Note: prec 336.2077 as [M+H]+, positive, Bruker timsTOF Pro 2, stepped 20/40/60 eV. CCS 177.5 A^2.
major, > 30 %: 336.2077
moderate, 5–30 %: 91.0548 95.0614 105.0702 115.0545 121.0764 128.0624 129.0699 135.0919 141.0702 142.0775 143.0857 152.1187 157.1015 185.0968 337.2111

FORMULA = C21H25N3O
SMILES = Cn1cc(CC2CN(C(=O)C3C4CCC3(c3ccccc3)C4)C2)cn1
